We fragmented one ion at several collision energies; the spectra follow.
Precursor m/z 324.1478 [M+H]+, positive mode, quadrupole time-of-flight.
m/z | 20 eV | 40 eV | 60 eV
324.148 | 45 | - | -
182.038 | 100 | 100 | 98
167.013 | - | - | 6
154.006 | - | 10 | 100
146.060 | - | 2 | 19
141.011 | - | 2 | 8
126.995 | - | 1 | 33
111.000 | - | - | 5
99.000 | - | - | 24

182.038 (C9H9ClNO+) is most intense at low collision energy but is overtaken by 154.006 (C7H5ClNO+) at high collision energy.
Which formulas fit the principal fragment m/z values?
182.038 C9H9ClNO+, 154.006 C7H5ClNO+, 146.060 C9H8NO+, 126.995 C6H4ClO+, 99.000 C5H4Cl+
Which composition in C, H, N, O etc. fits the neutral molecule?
C16H22ClN3O2
So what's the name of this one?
1-(4-amino-2-methylpiperidin-1-yl)-2-(6-chloro-3,4-dihydro-2H-1,4-benzoxazin-4-yl)ethan-1-one
Putative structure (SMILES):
CC1CC(N)CCN1C(=O)CN1CCOc2ccc(Cl)cc21
